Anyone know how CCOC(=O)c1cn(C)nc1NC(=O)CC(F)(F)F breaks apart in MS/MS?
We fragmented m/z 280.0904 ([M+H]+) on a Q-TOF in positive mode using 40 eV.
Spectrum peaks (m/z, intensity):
124.052;403, 150.031;689, 172.032;151, 174.030;184, 196.032;944
214.043;119, 216.039;1000, 234.049;359
